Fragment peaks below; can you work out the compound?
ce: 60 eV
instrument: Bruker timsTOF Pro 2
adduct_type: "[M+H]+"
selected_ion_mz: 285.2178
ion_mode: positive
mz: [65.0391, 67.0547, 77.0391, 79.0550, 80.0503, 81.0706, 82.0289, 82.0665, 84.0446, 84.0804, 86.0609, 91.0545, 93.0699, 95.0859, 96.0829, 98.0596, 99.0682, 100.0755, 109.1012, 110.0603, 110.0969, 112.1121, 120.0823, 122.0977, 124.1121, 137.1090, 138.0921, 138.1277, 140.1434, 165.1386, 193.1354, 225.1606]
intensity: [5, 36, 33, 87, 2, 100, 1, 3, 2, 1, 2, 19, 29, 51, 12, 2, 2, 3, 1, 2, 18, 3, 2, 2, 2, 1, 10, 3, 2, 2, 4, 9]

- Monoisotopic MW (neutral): 284.2100
- Going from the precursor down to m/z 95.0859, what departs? C8H18N2O3
- Molecular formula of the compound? C15H28N2O3
- So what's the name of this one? 4-cyclobutyl-N-(1,3-dimethoxypropan-2-yl)piperidine-1-carboxamide
- 2D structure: COCC(COC)NC(=O)N1CCC(C2CCC2)CC1
